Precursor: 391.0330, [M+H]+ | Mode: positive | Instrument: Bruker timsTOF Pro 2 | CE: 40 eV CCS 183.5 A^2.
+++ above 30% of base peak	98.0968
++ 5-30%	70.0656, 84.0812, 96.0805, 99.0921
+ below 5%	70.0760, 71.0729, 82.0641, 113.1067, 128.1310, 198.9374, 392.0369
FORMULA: C14H19BrN2O4S
GROUPS: carboxylic acid, tertiary amine, sulfonamide, benzene ring, piperidine, aryl bromide
SMILES: CN1CCCC(N(C)S(=O)(=O)c2ccc(C(=O)O)cc2Br)C1
